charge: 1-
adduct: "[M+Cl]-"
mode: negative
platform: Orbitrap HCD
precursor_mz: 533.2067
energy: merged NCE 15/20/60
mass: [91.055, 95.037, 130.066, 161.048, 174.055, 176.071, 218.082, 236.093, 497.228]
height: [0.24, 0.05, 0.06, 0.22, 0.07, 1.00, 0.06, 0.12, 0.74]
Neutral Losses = ClH (hydrogen chloride) to 497.228
Formula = C27H34N2O7
Name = Moexipril
Smiles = CCOC(=O)C(CCc1ccccc1)NC(C)C(=O)N1Cc2cc(OC)c(OC)cc2CC1C(=O)O
